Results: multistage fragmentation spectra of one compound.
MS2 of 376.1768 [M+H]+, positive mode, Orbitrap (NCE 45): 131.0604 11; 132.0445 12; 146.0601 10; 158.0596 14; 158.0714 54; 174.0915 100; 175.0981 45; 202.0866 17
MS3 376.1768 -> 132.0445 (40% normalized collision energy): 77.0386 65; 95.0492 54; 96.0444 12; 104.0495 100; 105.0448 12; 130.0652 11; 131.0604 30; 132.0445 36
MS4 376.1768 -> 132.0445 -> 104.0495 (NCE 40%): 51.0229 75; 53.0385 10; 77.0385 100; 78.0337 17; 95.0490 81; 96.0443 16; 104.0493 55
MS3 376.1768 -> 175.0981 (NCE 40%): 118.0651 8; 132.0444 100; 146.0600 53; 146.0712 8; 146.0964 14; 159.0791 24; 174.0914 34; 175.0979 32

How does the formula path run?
C21H22N5O2+ -(C13H16N4O)-> C8H6NO+ -(CO)-> C7H6N+
C21H22N5O2+ -(C12H11NO2)-> C9H11N4+
- Which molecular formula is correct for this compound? C21H21N5O2
- Structure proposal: c1cccc2c1NC(=O)C(CCC(=O)NCc1ccc(-n3ccnc3)nc1)C2
